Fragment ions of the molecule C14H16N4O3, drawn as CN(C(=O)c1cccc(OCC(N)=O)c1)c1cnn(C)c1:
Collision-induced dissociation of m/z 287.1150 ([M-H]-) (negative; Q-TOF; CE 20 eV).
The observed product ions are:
{"ms2": [[187.0752, 0.038], [201.1134, 0.021], [202.0989, 0.029], [227.0938, 0.205], [229.1094, 1.000], [230.0925, 0.144], [287.1148, 0.597]]}
Ion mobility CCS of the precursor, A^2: 163.5
